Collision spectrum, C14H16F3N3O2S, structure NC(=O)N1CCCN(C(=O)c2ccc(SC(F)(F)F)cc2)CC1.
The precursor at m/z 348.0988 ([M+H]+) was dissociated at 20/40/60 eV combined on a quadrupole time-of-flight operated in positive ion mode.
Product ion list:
Strong: 204.9941 [C8H4F3OS+]	331.0728 [C14H14F3N2O2S+]
Medium: 95.0302	135.9985	176.9987 [C7H4F3S+]	305.0941 [C13H16F3N2OS+]	348.0991 [C14H17F3N3O2S+]
Weak: 108.0038	127.0020	145.0268	156.9926
CCS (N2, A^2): 174.7
